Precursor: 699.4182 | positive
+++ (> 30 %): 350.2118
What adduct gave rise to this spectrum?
[2M+H]+
What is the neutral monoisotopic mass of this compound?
349.2042
Formula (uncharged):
C23H27NO2
Fragment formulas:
350.2118 C23H28NO2+
rdbe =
11
Instrument:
Bruker timsTOF Pro 2
Energy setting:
20 eV
CCS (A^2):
267.1
